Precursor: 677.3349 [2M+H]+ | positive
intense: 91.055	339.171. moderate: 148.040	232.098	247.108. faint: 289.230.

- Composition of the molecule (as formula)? C20H22N2O3
- Fragment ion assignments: 339.171 C20H23N2O3+; 232.098 C13H14NO3+; 91.055 C7H7+
- Unsaturation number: 11
- Groups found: amide, benzene ring, pyrrolidine
- Best-matching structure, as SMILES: NC(=O)c1ccc(C(=O)N2CCC(COCc3ccccc3)C2)cc1
- Best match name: 4-{3-[(benzyloxy)methyl]pyrrolidine-1-carbonyl}benzamide
- MS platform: Bruker timsTOF Pro 2
- Energy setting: 40 eV
- CCS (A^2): 255.9
